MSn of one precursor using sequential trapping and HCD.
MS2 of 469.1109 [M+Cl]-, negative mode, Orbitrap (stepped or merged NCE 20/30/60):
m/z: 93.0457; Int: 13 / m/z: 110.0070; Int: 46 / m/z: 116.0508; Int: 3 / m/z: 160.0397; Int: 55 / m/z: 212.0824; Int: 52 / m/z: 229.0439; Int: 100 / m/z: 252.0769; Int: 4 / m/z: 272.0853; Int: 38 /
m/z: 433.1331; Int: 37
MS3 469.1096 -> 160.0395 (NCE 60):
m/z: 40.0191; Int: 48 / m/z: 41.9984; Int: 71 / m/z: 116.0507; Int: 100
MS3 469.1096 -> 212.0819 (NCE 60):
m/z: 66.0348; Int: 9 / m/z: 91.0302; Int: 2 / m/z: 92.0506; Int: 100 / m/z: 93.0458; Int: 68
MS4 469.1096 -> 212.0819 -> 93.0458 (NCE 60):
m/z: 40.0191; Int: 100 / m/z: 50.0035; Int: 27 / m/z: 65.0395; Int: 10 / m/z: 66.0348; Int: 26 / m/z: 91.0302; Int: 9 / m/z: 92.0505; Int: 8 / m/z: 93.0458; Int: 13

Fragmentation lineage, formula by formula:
C23H22ClN4O3S- -(C14H16ClN3OS)-> C9H6NO2-
Q: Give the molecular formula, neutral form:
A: C23H22N4O3S
Q: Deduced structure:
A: O=C(CNC(=O)c1ccccc1)NCCSc1ccc(C(=O)Nc2ccccc2)cn1
Q: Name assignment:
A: N-PHENYL-6-({2-[2-(PHENYLFORMAMIDO)ACETAMIDO]ETHYL}SULFANYL)PYRIDINE-3-CARBOXAMIDE
